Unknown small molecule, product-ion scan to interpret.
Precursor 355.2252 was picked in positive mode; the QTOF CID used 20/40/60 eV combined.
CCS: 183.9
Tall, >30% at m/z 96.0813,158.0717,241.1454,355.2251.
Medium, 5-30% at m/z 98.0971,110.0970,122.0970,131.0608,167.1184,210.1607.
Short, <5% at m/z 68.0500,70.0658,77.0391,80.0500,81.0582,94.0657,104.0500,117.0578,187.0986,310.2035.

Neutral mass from [M+H]+: 355.2252 - 1.0073 = 354.2179 Da.
34 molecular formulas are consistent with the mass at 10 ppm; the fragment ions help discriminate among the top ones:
C16H27FN6O2 -0.1 ppm, 67%
C17H31N4O2P -1.5 ppm, 68%
C19H26N6O +3.1 ppm, 99%
C16H30N6OS -6.4 ppm, 67%
The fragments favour C19H26N6O (+3.1 ppm; RDBE 10).
Product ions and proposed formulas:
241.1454 C14H17N4+, loss of C5H10N2O
210.1607 C11H20N3O+, loss of C8H7N3
167.1184 C9H15N2O+, loss of C10H12N4
158.0717 C9H8N3+, loss of C10H19N3O
96.0813 C6H10N+, loss of C13H17N5O
Here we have 1-{1-[(1-phenyl-1H-1,2,4-triazol-5-yl)methyl]piperidin-4-yl}pyrrolidine-2-carboxamide, C19H26N6O, whose SMILES is NC(=O)C1CCCN1C1CCN(Cc2ncnn2-c2ccccc2)CC1.
